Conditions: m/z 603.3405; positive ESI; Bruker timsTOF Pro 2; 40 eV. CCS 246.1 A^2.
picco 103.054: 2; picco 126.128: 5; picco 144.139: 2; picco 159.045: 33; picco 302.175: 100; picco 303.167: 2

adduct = [2M+H]+
neutral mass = 301.1678
formula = C18H23NO3
fragments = 302.175 C18H24NO3+; 159.045 C10H7O2+; 126.128 C8H16N+
smiles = CCCC1(CO)CCN(C(=O)c2c(C)oc3ccccc23)C1
